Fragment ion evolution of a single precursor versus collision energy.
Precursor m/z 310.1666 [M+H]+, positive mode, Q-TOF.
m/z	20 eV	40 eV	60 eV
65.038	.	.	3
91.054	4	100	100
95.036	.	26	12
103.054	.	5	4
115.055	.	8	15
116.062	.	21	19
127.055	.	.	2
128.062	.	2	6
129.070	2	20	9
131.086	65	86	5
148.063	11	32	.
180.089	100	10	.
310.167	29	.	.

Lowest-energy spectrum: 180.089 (C7H10N5O+) on top. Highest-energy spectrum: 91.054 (C7H7+) on top.
Give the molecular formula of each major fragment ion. 180.089 C7H10N5O+, 148.063 C6H6N5+, 131.086 C10H11+, 129.070 C10H9+, 116.062 C9H8+, 115.055 C9H7+, 91.054 C7H7+
Formula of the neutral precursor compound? C17H19N5O
Compound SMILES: COCc1cc(NCC2CC2c2ccccc2)n2ncnc2n1
Name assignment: 5-(methoxymethyl)-N-[(2-phenylcyclopropyl)methyl]-[1,2,4]triazolo[1,5-a]pyrimidin-7-amine
